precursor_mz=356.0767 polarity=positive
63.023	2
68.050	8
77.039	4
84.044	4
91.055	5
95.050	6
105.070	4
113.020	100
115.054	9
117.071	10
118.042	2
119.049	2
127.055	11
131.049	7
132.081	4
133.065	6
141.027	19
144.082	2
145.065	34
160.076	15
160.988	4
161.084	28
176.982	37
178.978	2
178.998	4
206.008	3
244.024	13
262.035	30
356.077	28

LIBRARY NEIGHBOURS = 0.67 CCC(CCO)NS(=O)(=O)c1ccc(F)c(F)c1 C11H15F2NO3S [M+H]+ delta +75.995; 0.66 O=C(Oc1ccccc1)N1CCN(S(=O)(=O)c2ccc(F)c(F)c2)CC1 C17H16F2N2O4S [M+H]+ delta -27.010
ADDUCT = [M+H]+
NEUTRAL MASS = 355.0690
CANDIDATE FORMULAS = C16H15F2NO4S (+1.2 ppm), C19H9N5O3 (-3.1 ppm), C14H12F3N5OS (-5.8 ppm), C17H14N3O4P (-7.8 ppm); 110 CHNOPSFCl formulas within 10 ppm
FORMULA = C16H15F2NO4S
FRAGMENTS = 176.982 C6H3F2O2S+; 145.065 C10H9O+; 113.020 C6H3F2+
GROUPS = alcohol; sulfonamide; benzene ring; pyrrolidine; aryl fluoride
SMILES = O=S(=O)(c1ccc(F)c(F)c1)N1CC(O)C(Oc2ccccc2)C1
NAME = rac-(3R,4R)-1-(3,4-difluorobenzenesulfonyl)-4-phenoxypyrrolidin-3-ol
INSTRUMENT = Bruker timsTOF Pro 2
COLLISION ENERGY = stepped 20/40/60 eV
CCS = 172.8
